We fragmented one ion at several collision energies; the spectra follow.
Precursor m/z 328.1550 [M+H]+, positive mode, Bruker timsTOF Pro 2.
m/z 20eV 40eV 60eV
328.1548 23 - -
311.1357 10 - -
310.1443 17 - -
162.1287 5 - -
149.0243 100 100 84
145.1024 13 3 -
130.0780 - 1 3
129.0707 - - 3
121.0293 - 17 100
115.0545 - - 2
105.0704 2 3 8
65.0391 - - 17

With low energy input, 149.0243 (C8H5O3+) is the prominent product ion; with high energy input, 121.0293 (C7H5O2+) is.
{"formula": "C19H21NO4", "smiles": "Cc1ccc(CC(CO)CNC(=O)c2ccc3c(c2)OCO3)cc1"}
